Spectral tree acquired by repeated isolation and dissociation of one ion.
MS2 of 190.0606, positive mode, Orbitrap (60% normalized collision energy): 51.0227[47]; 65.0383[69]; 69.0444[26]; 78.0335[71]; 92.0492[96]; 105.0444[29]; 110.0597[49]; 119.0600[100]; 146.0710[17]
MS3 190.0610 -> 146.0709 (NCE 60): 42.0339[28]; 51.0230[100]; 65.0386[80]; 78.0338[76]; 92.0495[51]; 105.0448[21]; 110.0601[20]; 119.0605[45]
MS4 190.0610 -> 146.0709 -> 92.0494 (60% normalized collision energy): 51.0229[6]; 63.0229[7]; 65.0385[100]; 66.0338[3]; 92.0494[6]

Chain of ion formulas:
C9H8N3O2+ -(CO2)-> C8H8N3+ -(C2H2N2)-> C6H6N+
Adduct	[M+H]+
Formula	C9H7N3O2
Smiles	O=C(O)c1ccc(-n2ccnc2)cn1
Name	5-(1H-Imidazol-1-yl)picolinic acid
